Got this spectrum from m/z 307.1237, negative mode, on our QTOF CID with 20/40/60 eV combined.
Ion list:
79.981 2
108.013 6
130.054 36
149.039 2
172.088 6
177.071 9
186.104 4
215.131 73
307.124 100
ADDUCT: [M-H]-
FORMULA: C14H20N4O2S
SMILES: C(C)S(=O)(=O)N1CCN(Cc2nc3ccccc3[nH]2)CC1
